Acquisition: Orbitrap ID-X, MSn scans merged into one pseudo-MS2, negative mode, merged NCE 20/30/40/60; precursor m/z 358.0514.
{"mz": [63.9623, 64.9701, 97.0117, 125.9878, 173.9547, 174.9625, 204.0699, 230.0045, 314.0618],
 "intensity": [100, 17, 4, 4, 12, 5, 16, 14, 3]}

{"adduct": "[M-H]-", "neutral_mass": "359.0594", "precursor_ion": "C15H17ClNO5S-", "fragments": "314.0618 C14H17ClNO3S-; 230.0045 C9H9ClNO2S-; 204.0699 C8H14NO3S-; 174.9625 C6H4ClO2S-; 173.9547 C6H3ClO2S-; 125.9878 C6H3ClO-; 64.9701 HO2S-; 63.9623 O2S-", "neutral_losses": "CO2 (carbon dioxide) to 314.0618", "formula": "C15H18ClNO5S", "rdbe": "7", "groups": "carboxylic acid; sulfonamide; benzene ring; aryl chloride", "smiles": "O=C(O)c1cc(Cl)cc(S(=O)(=O)N(CC2CCOC2)C2CC2)c1"}
